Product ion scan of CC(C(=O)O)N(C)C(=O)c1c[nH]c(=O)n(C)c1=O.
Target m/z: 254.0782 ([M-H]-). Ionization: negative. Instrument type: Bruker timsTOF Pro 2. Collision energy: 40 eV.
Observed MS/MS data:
strong (>30%): 102.057 125.036 182.057
CCS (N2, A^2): 152.9
